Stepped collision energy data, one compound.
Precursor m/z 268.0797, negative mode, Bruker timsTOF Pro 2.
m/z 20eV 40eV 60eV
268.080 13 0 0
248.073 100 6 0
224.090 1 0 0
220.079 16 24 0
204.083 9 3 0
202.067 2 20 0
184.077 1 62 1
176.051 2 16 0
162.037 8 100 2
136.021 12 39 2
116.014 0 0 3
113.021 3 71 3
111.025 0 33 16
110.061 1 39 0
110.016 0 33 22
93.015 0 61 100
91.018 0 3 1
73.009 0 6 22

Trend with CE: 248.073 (C13H11FNO3-) dominant early, 93.015 (C6H2F-) dominant late.
Which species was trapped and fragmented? [M-H]-. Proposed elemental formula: C13H13F2NO3. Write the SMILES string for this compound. Fc1cc(F)ccc1C(=O)N1CCCC1(C)C(=O)O.
